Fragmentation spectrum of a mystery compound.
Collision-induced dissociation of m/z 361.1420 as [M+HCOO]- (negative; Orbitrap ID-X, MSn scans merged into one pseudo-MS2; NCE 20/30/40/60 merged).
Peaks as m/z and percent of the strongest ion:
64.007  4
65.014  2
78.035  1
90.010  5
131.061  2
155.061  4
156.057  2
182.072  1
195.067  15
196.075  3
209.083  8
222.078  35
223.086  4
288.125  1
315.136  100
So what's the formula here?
C18H16N6
Report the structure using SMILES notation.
n1cnc(NCc2cccnc2)c2cnn(-c3cccc(C)c3)c12
